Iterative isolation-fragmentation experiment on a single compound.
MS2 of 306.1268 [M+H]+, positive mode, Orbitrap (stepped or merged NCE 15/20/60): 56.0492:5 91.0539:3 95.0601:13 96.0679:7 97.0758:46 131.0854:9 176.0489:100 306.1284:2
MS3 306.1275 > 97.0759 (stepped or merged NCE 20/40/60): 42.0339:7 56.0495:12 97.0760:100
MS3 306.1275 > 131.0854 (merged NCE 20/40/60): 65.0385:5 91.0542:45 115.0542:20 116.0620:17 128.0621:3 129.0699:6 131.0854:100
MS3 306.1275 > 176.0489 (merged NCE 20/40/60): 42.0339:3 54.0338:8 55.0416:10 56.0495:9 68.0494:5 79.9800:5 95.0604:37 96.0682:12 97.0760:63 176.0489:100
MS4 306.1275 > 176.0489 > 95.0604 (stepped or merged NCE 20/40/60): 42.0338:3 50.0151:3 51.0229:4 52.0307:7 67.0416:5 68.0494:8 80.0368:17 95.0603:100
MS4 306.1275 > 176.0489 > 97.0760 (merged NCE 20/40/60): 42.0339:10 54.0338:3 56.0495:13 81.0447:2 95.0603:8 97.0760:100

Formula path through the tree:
C15H20N3O2S+ -(C10H11NO2S)-> C5H9N2+
C15H20N3O2S+ -(C5H9N3O2S)-> C10H11+
C15H20N3O2S+ -(C10H10)-> C5H10N3O2S+ -(H3NO2S)-> C5H7N2+
C15H20N3O2S+ -(C10H10)-> C5H10N3O2S+ -(HNO2S)-> C5H9N2+
Provide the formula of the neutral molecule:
C15H19N3O2S
Annotated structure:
c12cc(C)ccc1C(NS(=O)(=O)c1c(C)cnn1C)CC2
